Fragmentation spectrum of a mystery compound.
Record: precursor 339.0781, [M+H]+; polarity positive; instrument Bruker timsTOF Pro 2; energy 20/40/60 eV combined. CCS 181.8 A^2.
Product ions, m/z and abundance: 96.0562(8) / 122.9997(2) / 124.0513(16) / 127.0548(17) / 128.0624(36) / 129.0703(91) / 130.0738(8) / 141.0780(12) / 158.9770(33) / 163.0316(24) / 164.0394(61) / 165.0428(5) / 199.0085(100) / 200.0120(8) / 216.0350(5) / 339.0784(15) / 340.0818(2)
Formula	C15H16Cl2N4O
Smiles	Cc1n[nH]c(CC(=O)NC(c2c(Cl)cccc2Cl)C2CC2)n1
